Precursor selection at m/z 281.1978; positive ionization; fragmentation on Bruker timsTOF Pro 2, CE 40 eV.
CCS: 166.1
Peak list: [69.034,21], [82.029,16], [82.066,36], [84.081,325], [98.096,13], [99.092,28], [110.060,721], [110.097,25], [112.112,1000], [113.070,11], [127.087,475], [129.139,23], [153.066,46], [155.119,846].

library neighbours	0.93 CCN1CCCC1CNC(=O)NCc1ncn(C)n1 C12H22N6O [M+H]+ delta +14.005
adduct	[M+H]+
formula	C14H24N4O2
fragments	155.119 C8H15N2O+, 112.112 C7H14N+, 110.060 C6H8NO+
smiles	CCN1CCCC1CNC(=O)NCc1nc(C)c(C)o1
